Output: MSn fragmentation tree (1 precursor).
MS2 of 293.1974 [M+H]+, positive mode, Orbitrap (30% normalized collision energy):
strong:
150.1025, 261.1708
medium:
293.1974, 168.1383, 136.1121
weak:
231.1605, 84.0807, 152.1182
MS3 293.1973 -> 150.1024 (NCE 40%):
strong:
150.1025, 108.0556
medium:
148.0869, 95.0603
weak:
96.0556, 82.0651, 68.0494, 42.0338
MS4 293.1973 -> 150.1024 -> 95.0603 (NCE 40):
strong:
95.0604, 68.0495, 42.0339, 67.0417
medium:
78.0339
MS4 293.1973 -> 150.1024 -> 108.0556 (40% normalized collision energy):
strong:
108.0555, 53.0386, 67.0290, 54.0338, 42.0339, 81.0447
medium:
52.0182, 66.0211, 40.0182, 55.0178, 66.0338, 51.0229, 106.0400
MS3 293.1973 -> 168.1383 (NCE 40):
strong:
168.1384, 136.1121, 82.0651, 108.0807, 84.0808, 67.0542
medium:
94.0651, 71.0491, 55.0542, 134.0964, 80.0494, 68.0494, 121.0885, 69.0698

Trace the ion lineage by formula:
C15H25N4O2+ -(C7H13NO2)-> C8H12N3+ -(C3H5N)-> C5H7N2+
C15H25N4O2+ -(C7H13NO2)-> C8H12N3+ -(C3H6)-> C5H6N3+
C15H25N4O2+ -(C5H7N3O)-> C10H18NO+
FORMULA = C15H24N4O2
SMILES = COC1CCCN(C2CCCN(c3cnn(C)c3)C2=O)C1
NAME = 3-methoxy-1'-(1-methyl-1H-pyrazol-4-yl)-[1,3'-bipiperidin]-2'-one
